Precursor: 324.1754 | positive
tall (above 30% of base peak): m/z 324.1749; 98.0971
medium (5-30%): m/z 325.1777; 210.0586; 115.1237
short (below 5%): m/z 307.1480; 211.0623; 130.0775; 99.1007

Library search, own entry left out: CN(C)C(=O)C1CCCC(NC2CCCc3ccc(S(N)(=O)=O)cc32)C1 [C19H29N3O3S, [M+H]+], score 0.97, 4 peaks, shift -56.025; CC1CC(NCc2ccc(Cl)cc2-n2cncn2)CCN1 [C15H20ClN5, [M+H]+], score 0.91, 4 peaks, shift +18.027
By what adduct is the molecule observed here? [M+H]+
Neutral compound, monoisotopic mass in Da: 323.1667
Which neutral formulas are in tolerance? C16H25N3O2S (+4.3 ppm), C18H23F2NO2 (-4.8 ppm), C11H23F2N7S (-7.0 ppm), C13H23F2N3O4 (+7.6 ppm), C13H21N7O3 (-7.6 ppm); 27 CHNOPSFCl formulas within 10 ppm
What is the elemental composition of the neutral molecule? C16H25N3O2S
Substructures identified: secondary amine; sulfonamide; benzene ring
Please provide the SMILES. c1cc2c(cc1S(N)(=O)=O)C(NC1CCCCNC1)CCC2
Which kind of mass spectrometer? Bruker timsTOF Pro 2
Energy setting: 20 eV
CCS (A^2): 172.9
